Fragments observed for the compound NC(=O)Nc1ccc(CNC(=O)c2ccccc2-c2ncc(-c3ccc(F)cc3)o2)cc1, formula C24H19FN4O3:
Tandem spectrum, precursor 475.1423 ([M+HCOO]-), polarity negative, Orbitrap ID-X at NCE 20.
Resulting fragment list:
- dominant [above 30% of base peak]: 281.0729 [C16H10FN2O2-]
- intermediate [5-30%]: 44.9980 429.1364 [C24H18FN4O3-] 41.9984 [CNO-]
- minor [below 5%]: 412.1103 [C24H15FN3O3-]
